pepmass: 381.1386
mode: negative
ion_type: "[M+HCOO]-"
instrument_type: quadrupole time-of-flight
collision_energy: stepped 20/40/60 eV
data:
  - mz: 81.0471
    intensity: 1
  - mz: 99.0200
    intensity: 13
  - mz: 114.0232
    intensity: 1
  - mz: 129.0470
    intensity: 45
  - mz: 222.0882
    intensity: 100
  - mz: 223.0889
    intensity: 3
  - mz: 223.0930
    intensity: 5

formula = C13H19F3N4O3
smiles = Cc1noc(C)c1C(C)NC(=O)NCC(=O)N(C)CC(F)(F)F
